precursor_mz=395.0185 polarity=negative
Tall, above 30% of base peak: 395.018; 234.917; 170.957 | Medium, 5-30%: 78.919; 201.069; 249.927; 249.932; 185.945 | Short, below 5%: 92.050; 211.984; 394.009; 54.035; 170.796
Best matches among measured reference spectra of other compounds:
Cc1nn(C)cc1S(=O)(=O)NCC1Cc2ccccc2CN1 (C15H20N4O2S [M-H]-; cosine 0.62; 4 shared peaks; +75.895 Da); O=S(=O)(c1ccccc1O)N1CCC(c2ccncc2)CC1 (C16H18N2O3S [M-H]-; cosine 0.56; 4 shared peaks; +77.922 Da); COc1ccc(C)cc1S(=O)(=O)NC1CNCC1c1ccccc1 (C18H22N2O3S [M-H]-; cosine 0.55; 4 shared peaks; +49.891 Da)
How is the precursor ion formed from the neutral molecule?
[M-H]-
What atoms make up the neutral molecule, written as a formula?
C15H17BrN4O2S
What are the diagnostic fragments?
78.919 = bromide
Which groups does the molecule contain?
sulfonamide, pyridine, pyrrolidine, aryl bromide
SMILES:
c1(S(=O)(=O)N2CCC(Cc3ccncc3)C2)cc(Br)cnc1N
Q: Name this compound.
5-bromo-3-({3-[(pyridin-4-yl)methyl]pyrrolidin-1-yl}sulfonyl)pyridin-2-amine
Instrument:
Bruker timsTOF Pro 2
Collision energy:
stepped 20/40/60 eV
Collision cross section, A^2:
189.7
